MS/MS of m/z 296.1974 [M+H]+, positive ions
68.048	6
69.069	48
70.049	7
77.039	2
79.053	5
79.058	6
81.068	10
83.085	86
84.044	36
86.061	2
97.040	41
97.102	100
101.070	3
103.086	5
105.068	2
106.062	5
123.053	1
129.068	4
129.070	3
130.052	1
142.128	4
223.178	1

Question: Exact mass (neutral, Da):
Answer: 295.1896
Question: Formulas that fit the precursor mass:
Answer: C8H25N9OS (-0.5 ppm), C15H25N3O3 (+1.8 ppm), C12H26FN3O4 (-2.1 ppm), C13H22FN7 (-6.6 ppm); 13 CHNOPSFCl formulas within 10 ppm
Question: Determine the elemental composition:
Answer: C15H25N3O3
Question: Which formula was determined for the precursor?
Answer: C15H26N3O3+
Question: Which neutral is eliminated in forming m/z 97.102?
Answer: C8H13N3O3
Question: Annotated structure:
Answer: COCCc1noc(C(C)NC(=O)CC2CCCCC2)n1
Question: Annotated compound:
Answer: 2-cyclohexyl-N-{1-[3-(2-methoxyethyl)-1,2,4-oxadiazol-5-yl]ethyl}acetamide
Question: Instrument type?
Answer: Bruker timsTOF Pro 2
Question: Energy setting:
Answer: 60 eV
Question: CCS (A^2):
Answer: 172.0
